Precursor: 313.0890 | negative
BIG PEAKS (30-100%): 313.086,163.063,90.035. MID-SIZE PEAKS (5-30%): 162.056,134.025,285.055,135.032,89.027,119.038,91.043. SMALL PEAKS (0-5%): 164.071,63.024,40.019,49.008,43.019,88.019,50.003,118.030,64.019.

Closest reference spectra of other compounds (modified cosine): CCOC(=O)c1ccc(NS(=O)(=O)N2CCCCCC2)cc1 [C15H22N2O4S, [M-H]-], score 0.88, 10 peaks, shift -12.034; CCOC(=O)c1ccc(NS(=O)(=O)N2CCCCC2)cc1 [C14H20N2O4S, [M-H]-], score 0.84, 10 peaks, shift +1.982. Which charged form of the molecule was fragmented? [M-H]-. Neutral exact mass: 314.0950. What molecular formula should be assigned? C14H14N6OS. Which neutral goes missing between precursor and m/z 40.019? C12H11N5OS. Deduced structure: N1(c2nc(-c3cccc(-n4cnnn4)c3)cs2)CCOCC1. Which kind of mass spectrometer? Orbitrap ID-X, MSn scans merged into one pseudo-MS2. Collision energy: stepped or merged NCE 20/40/45/60.
